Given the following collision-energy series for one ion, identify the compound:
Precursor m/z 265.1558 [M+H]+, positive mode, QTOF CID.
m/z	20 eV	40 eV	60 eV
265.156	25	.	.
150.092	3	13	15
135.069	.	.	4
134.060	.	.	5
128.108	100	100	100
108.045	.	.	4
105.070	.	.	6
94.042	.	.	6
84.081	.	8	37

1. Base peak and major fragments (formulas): 150.092 C9H12NO+, 128.108 C7H14NO+, 84.081 C5H10N+
2. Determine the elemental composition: C14H20N2O3
3. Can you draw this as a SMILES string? CC(C)(C(=O)Nc1ccc(O)cc1)N1CCOCC1
